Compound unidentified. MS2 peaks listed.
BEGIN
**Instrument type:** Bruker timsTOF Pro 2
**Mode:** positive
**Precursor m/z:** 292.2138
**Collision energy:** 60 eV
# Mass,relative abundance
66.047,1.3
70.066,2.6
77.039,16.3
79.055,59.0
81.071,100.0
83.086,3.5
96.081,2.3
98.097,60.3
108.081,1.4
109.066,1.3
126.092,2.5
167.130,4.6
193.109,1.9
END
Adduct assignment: [M+H]+
Which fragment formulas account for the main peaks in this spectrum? 167.130 C8H15N4+; 98.097 C6H12N+; 83.086 C6H11+; 81.071 C6H9+; 79.055 C6H7+; 77.039 C6H5+
Suggest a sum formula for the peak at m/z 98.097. C6H12N+
What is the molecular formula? C15H25N5O
Total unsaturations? 6
Substructures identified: amide, primary amine, piperidine
What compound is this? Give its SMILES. c1ncnn1CC1CCCN(C(=O)C2CCCC(N)C2)C1
